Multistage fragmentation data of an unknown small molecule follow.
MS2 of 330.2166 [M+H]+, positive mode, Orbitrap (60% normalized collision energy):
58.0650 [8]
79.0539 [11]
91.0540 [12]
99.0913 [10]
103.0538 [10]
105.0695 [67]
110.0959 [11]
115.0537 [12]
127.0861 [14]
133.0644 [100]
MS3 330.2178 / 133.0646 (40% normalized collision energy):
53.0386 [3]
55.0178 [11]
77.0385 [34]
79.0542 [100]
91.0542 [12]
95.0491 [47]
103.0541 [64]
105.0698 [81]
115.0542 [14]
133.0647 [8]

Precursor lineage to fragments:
C19H28N3O2+, minus C10H19N3O gives C9H9O+
Q: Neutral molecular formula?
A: C19H27N3O2
Q: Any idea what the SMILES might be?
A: CCc1ccccc1C(=O)NC1CCN(C2CCN(C)C2=O)CC1
